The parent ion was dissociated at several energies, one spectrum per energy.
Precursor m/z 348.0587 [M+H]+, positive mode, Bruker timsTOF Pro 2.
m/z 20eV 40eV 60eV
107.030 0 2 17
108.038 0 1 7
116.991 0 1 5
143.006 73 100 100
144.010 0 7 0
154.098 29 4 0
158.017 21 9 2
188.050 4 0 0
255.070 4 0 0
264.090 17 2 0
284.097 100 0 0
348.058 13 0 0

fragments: 143.006 C7H5ClF+, 107.030 C7H4F+
formula: C13H15ClFN3O3S
smiles: CC(C)(C)c1nc(NS(=O)(=O)Cc2ccc(F)c(Cl)c2)no1
name: N-(5-tert-butyl-1,2,4-oxadiazol-3-yl)-1-(3-chloro-4-fluorophenyl)methanesulfonamide
